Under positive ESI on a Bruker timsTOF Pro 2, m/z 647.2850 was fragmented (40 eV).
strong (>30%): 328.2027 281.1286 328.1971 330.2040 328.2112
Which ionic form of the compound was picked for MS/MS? [2M+H]+. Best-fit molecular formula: C17H17N5O2. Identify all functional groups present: amide; methoxy; benzene ring. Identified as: 2-(2-methoxyphenyl)-N-[3-(5-methyl-1H-1,2,3,4-tetrazol-1-yl)phenyl]acetamide. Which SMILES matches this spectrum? COc1ccccc1CC(=O)Nc1cccc(-n2nnnc2C)c1.
